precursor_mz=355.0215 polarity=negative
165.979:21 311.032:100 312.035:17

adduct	[M-H]-
formula	C17H12N2O3S2
smiles	O=C(O)C1CN(C(=O)c2csc(-c3ccsc3)n2)c2ccccc21
instrument	Bruker timsTOF Pro 2
collision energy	20 eV
ccs	207.5
